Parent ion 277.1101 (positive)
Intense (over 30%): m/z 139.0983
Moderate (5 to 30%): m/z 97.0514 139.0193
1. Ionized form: [M+H]+
2. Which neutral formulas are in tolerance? C13H13FN4O2 (+2.1 ppm), C11H18FN2O3P (-3.9 ppm), C16H12N4O (+6.2 ppm), C12H17FO6 (+6.9 ppm); 26 CHNOPSFCl formulas within 10 ppm
3. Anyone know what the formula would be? C13H13FN4O2
4. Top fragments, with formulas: 139.0983 C6H11N4+; 139.0193 C7H4FO2+; 97.0514 C3H5N4+
5. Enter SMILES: O=C(Nc1nnc2n1CCCC2)c1c(O)cccc1F
6. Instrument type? Bruker timsTOF Pro 2
7. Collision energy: 40 eV
8. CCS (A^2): 157.7
